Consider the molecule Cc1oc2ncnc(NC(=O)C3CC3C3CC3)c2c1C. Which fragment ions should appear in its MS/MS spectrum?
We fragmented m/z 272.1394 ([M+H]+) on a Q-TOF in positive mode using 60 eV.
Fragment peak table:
{"peakList": [[65.039,17,"C5H5+"],[77.039,47,"C6H5+"],[79.054,72,"C6H7+"],[81.070,28,"C6H9+"],[92.049,82,"C6H6N+"],[94.066,9,"C6H8N+"],[109.077,5],[110.060,6,"C6H8NO+"],[120.044,82],[137.070,5],[147.056,100,"C8H7N2O+"],[164.083,63,"C8H10N3O+"]]}
CCS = 165.7
